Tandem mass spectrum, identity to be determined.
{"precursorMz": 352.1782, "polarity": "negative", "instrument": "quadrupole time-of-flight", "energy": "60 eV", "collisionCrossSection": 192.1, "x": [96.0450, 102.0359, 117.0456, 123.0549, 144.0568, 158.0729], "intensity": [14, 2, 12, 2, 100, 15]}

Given [M-H]-, one obtains M = 352.1782 + 1.0073 = 353.1855 Da.
Of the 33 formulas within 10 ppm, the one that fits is C19H23N5O2 (+0.9 ppm, RDBE 11).
Fragment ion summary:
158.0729 C9H8N3-, loss of C10H14N2O2
144.0568 C8H6N3-, loss of C11H16N2O2
96.0450 C5H6NO-, loss of C14H16N4O
Identified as O=C1CCCC(C(=O)NC2CCCN(c3cnc4ccccc4n3)C2)N1 (molecular formula C19H23N5O2).
Without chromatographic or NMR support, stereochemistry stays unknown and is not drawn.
